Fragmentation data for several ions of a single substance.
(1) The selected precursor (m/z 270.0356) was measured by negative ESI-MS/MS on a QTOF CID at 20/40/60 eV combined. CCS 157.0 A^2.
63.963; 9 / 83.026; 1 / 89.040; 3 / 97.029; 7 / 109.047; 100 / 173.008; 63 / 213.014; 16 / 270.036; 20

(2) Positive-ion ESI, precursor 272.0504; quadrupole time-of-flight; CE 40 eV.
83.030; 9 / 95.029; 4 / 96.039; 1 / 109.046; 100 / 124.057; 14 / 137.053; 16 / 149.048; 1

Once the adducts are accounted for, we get 271.0429 from 270.0356 as [M-H]-; 271.0431 from 272.0504 as [M+H]+.
FORMULA	C10H10FN3O3S
FRAGMENTS	from the [M-H]- precursor, 173.008 C7H6FO2S-; 109.047 C7H6F-; 89.040 C7H5-; 63.963 O2S-
SMILES	Cc1nc(NS(=O)(=O)Cc2cccc(F)c2)no1
